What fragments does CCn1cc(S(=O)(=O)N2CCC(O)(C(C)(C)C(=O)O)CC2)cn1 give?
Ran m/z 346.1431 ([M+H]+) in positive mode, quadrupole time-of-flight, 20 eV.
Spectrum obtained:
BIG PEAKS [over 30%]:
282.128 [C13H20N3O2S+]
MID-SIZE PEAKS [5 to 30%]:
188.050	159.023
SMALL PEAKS [up to 5%]:
346.144 [C14H24N3O5S+]	328.133 [C14H22N3O4S+]	122.097 [C8H12N+]
CCS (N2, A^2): 178.4
